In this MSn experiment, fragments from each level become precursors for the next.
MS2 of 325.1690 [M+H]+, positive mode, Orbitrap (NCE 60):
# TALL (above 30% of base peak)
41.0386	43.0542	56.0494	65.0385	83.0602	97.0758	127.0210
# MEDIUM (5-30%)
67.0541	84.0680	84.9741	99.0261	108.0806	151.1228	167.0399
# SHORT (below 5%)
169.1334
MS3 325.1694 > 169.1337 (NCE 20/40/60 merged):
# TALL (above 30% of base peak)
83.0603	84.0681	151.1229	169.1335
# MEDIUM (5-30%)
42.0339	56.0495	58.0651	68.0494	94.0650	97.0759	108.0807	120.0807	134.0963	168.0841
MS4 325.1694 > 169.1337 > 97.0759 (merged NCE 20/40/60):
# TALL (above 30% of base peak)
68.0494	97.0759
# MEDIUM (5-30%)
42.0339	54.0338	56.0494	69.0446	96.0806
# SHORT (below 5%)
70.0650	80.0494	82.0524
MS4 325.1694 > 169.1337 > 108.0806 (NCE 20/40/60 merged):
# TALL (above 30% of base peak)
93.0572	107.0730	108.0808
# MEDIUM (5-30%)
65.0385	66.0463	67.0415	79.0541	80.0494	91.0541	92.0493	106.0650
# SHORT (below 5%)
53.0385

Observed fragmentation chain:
C15H25N4O2S+ -(C6H8N2OS)-> C9H17N2O+ -(C4H8O)-> C5H9N2+
C15H25N4O2S+ -(C6H8N2OS)-> C9H17N2O+ -(C2H7NO)-> C7H10N+
{"formula": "C15H24N4O2S", "smiles": "CCCc1nnsc1C(=O)N1CCN(CC(O)C2CC2)CC1"}
